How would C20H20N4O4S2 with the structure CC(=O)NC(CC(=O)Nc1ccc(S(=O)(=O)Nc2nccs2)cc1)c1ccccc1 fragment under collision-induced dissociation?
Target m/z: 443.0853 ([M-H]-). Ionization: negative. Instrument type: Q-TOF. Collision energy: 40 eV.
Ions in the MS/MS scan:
92.0508 562 C6H6N-
97.9944 243 C3H2N2S-
134.0616 259 C8H8NO-
156.0130 213 C6H6NO2S-
222.0931 554 C15H12NO-
239.1192 382 C15H15N2O-
281.1305 254 C17H17N2O2-
345.0930 999 C17H17N2O4S-
CCS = 196.3
